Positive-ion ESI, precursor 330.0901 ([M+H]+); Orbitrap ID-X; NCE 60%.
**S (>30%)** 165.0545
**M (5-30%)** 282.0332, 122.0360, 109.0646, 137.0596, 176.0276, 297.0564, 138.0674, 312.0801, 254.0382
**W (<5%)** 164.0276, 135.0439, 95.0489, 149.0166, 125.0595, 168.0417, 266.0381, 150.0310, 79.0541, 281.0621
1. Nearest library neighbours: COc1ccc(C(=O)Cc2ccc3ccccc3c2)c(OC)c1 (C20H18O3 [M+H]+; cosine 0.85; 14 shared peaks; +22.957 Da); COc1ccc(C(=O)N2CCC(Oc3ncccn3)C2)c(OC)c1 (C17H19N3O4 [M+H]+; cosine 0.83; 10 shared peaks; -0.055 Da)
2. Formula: C16H15N3O3S
3. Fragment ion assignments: 282.0332 C14H8N3O2S+, 165.0545 C9H9O3+, 137.0596 C8H9O2+, 122.0360 C7H6O2+, 109.0646 C7H9O+
4. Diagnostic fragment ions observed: 135.0439 = methylenedioxybenzyl or methoxybenzoyl
5. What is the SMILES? COc1ccc(C(=O)Nc2c(C)ccc3nsnc23)c(OC)c1
